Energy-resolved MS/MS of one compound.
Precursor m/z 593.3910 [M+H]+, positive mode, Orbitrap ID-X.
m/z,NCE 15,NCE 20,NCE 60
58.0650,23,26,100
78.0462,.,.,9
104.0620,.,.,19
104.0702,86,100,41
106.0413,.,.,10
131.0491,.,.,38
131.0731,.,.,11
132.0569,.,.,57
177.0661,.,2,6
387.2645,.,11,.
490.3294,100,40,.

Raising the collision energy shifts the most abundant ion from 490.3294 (C27H44N3O5+) to 58.0650 (C3H8N+).
1. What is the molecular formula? C31H52N4O7
2. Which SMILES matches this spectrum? CN(C)CC(=O)OCC(NC(=O)CCCCCCCCCCCCC)C(OC(=O)CN(C)C)c1ccc([N+](=O)[O-])cc1
